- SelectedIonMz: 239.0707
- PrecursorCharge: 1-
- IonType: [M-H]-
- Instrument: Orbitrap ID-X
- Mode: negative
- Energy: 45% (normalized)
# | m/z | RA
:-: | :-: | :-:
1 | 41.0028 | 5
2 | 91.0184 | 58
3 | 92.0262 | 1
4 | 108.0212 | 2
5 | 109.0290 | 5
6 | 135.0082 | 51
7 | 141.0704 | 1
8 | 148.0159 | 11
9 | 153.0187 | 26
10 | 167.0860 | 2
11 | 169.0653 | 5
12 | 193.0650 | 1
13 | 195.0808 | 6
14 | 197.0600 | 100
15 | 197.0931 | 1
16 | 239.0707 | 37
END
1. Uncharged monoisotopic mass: 240.0786
2. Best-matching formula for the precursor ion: C15H11O3-
3. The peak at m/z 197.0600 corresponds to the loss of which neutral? C2H2O
4. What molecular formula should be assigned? C15H12O3
5. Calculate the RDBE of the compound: 10
6. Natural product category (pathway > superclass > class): Shikimates and Phenylpropanoids / Flavonoids
7. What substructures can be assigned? ketone, phenol, benzene ring
8. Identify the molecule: 7-hydroxyflavanone
9. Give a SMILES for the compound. O=C1CC(c2ccccc2)Oc2cc(O)ccc21
